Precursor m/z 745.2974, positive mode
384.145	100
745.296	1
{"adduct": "[2M+Na]+", "neutral_mass": "361.1550", "formula": "C17H20FN5O3", "rdbe": "10", "instrument": "Bruker timsTOF Pro 2", "collision_energy": "20 eV", "ccs": "269.8"}
